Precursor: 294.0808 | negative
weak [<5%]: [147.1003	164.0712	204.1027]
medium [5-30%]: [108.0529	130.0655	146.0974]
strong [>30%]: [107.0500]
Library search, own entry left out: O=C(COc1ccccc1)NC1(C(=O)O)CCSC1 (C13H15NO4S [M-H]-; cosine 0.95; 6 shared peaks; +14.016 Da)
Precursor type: [M-H]-
Mass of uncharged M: 295.0878
What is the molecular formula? C14H17NO4S
Identify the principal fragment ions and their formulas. 146.0974 C10H12N-, 130.0655 C9H8N-, 107.0500 C7H7O-
Annotated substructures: carboxylic acid; amide; thioether; benzene ring
Compound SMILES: Cc1ccccc1OCC(=O)NC1(C(=O)O)CCSC1
Instrument: Bruker timsTOF Pro 2
CE: 40 eV
Collision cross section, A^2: 180.3
